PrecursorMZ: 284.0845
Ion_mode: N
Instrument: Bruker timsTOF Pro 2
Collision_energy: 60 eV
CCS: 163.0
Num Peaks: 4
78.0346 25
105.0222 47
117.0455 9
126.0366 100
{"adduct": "[M-H]-", "formula": "C15H12FN3O2", "smiles": "O=C(Cn1ncc2ccccc21)Nc1c(O)cccc1F"}
